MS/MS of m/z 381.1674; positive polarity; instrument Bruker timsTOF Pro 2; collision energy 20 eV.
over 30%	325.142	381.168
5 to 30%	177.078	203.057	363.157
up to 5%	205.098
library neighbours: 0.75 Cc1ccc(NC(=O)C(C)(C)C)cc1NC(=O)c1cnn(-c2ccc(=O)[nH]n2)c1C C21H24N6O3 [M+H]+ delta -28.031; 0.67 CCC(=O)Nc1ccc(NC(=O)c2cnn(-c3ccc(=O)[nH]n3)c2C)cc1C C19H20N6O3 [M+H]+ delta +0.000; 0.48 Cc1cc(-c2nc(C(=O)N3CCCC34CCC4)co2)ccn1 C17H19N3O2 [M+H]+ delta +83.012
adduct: [M+H]+
candidate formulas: C19H20N6O3 (+1.1 ppm), C17H30FO4PS (+3.9 ppm), C13H22F2N6O5 (-4.9 ppm), C15H26ClFN4O4 (-6.7 ppm); 104 CHNOPSFCl formulas within 10 ppm
formula: C19H20N6O3
smiles: CCC(=O)Nc1ccc(C)c(NC(=O)c2cnn(-c3ccc(=O)[nH]n3)c2C)c1
